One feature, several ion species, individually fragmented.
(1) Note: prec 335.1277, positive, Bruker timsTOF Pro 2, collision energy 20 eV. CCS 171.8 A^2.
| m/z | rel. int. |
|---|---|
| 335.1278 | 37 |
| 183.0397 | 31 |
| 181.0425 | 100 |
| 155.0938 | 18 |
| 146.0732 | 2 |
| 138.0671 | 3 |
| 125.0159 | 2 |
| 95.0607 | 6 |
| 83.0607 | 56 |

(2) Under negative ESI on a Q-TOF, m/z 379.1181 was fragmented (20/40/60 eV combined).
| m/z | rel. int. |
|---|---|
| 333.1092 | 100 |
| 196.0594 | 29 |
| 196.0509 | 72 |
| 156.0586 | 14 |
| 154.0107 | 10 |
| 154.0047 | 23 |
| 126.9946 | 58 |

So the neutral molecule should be 334.1204 from 335.1277 as [M+H]+; 334.1199 from 379.1181 as [M+HCOO]-.
{"formula": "C16H19ClN4O2", "fragments": "from the [M+H]+ precursor, 181.0425 C10H10ClO+; 155.0938 C6H11N4O+; 95.0607 C5H7N2+; 83.0607 C4H7N2+", "smiles": "Cn1cc(CNC(=O)NC2CCCOc3cc(Cl)ccc32)cn1", "name": "1-(8-chloro-2,3,4,5-tetrahydro-1-benzoxepin-5-yl)-3-[(1-methyl-1H-pyrazol-4-yl)methyl]urea"}
